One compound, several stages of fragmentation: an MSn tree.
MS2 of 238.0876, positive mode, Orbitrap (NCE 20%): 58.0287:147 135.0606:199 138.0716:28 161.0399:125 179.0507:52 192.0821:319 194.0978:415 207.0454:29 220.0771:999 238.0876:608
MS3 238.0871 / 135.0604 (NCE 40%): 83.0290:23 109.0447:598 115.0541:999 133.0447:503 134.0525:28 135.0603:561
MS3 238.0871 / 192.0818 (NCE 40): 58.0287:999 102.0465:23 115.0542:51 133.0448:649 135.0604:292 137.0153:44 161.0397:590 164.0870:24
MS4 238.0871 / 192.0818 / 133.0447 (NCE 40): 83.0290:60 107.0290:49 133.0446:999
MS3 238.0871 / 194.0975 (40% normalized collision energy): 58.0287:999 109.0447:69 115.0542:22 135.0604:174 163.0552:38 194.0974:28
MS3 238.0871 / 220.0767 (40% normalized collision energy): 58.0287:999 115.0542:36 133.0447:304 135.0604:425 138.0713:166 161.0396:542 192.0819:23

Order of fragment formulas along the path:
C12H13FNO3+, minus C3H5NO3 gives C9H8F+
C12H13FNO3+, minus CH2O2 gives C11H11FNO+, minus C2H5NO gives C9H6F+
C12H13FNO3+, minus CO2 gives C11H13FNO+
C12H13FNO3+, minus H2O gives C12H11FNO2+
1. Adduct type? [M+H]+
2. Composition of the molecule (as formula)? C12H12FNO3
3. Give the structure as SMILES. CN1C(=O)CC(C(=O)O)C1c1ccc(F)cc1
